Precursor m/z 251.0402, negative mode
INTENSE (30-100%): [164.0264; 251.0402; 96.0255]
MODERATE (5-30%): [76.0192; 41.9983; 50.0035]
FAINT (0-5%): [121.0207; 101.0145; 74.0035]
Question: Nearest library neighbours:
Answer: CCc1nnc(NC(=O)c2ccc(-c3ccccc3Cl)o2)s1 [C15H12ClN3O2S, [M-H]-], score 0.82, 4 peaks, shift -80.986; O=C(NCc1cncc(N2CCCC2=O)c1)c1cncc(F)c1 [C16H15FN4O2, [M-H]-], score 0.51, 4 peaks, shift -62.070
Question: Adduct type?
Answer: [M-H]-
Question: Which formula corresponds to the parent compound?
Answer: C10H9FN4OS
Question: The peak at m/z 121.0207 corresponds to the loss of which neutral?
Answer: C4H6N2OS
Question: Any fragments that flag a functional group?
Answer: 41.9983 = cyanate
Question: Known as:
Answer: N-(5-Ethyl-1,3,4-thiadiazol-2-yl)-6-fluoropyridine-3-carboxamide
Question: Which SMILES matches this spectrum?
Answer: CCc1nnc(NC(=O)c2ccc(F)nc2)s1
Question: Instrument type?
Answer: Orbitrap ID-X, MSn scans merged into one pseudo-MS2
Question: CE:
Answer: stepped or merged NCE 20/30/40/60
